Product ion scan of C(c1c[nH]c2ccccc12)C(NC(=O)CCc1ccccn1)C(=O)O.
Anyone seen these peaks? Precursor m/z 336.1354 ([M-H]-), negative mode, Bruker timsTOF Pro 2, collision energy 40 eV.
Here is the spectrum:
[74.0255,41] / [92.0507,10] / [97.0176,3] / [104.0503,10] / [116.0499,100] /
[130.0663,6] / [131.0598,4] / [132.0451,32] / [142.0660,32] / [145.0763,2] /
[149.0715,46] / [159.0924,21] / [163.0876,11] / [186.0555,8] / [189.0664,8] /
[203.0823,83] / [292.1440,3]
